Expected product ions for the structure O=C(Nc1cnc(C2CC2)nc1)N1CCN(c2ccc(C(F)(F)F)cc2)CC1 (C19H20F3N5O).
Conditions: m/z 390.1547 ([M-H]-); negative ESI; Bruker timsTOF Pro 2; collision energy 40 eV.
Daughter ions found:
134.0725=4 145.0284=5
148.0577=3 154.0484=3
160.0378=41 167.0553=18
174.0535=4 189.0837=29
209.0897=5 229.0960=100
Ion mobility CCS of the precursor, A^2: 210.6
